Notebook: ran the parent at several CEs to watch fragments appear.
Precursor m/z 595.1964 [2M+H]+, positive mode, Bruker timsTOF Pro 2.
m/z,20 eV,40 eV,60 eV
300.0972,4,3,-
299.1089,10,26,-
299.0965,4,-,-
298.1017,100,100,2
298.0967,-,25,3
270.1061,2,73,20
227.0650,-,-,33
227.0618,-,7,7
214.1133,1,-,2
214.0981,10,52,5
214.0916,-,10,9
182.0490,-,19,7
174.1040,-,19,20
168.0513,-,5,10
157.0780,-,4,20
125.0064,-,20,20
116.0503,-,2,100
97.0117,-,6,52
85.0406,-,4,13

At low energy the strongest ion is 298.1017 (C16H16N3OS+), but at high energy 116.0503 (C8H6N+) outgrows it.
{"formula": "C16H15N3OS", "smiles": "c1ccc(CN2CCNC(=O)C2c2cccs2)cc1C#N"}
